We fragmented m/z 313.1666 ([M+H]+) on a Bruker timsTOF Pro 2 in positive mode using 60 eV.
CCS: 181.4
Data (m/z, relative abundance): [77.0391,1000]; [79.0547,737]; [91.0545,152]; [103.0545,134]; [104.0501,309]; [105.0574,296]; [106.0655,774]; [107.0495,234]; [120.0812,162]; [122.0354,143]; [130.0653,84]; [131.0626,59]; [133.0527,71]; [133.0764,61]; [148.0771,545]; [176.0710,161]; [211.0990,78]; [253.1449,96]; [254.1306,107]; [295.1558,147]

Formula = C17H20N4O2
Smiles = CC(=O)Nc1cc(C(=O)Nc2cc3n(n2)CCCC3)ccc1C
